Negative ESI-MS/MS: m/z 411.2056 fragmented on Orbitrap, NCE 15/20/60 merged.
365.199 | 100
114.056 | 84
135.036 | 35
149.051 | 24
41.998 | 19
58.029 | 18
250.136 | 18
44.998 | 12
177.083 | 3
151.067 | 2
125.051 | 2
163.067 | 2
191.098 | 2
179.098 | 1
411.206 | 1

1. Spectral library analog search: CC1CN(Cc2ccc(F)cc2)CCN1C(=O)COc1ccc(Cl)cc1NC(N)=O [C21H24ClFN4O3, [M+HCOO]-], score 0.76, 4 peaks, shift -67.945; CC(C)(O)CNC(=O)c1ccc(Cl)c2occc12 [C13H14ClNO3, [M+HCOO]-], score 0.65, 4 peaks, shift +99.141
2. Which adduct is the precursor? [M+HCOO]-
3. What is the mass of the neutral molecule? 366.2067
4. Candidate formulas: C20H31ClN2O2 (0.0 ppm), C18H27FN4O3 (+1.9 ppm), C13H31ClN8S (-1.9 ppm), C18H35FO2S2 (+3.1 ppm), C18H30N4O2S (-4.2 ppm); 19 CHNOPSFCl formulas within 5 ppm
5. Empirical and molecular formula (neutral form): C18H27FN4O3
6. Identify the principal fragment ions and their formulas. 365.199 C18H26FN4O3-; 149.051 C8H6FN2-; 135.036 C7H4FN2-; 114.056 C5H8NO2-; 41.998 CNO-
7. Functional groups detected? amide; alcohol; aniline nitrogen; urea; benzene ring; aryl fluoride
8. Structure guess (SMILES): CC(=O)N1CCCN(c2ccc(F)cc2NC(=O)NC(C)(C)CO)CC1
